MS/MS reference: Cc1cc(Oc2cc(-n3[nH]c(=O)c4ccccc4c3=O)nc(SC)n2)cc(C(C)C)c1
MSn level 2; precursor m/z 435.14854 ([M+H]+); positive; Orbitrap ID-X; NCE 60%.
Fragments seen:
91.05423 19 C7H7+
105.06985 76 C8H9+
130.02876 33
133.10120 14 C10H13+
151.11180 16 C10H15O+
158.02367 69
164.05296 56
176.05303 21
191.07634 37
206.09989 100
212.04552 11
213.02959 96
